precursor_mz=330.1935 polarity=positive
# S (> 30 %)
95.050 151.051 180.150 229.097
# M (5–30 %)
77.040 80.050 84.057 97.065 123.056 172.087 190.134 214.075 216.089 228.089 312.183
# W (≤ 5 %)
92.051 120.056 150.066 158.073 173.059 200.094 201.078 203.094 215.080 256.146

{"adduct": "[M+H]+", "formula": "C17H23N5O2", "smiles": "Cc1n[nH]c(=O)c(C(=O)Nc2cc(CC3CCCCC3)n[nH]2)c1C", "instrument": "Bruker timsTOF Pro 2", "collision_energy": "60 eV", "ccs": "186.7"}
